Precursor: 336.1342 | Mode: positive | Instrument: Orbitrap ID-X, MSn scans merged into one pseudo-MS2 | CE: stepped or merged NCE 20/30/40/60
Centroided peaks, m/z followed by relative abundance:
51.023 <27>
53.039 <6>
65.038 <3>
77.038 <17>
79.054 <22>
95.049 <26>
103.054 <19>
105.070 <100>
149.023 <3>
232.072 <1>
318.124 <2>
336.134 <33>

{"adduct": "[M+H]+", "formula": "C19H17N3O3", "smiles": "Cc1ccccc1Cn1ccc(NC(=O)c2ccc3c(c2)OCO3)n1"}
